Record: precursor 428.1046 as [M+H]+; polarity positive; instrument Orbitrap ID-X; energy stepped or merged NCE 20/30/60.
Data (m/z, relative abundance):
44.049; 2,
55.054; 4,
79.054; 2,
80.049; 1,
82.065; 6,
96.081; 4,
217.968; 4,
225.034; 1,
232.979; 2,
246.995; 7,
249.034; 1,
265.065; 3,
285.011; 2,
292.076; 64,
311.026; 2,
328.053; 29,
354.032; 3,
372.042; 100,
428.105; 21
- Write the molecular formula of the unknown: C18H20Cl2FN5O2
- Title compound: TERT-BUTYL 3-(2,7-DICHLORO-8-FLUOROPYRIDO[4,3-D]PYRIMIDIN-4-YL)-3,8-DIAZABICYCLO[3.2.1]OCTANE-8-CARBOXYLATE
- Putative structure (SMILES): CC(C)(C)OC(=O)N1C2CCC1CN(c1nc(Cl)nc3c(F)c(Cl)ncc13)C2
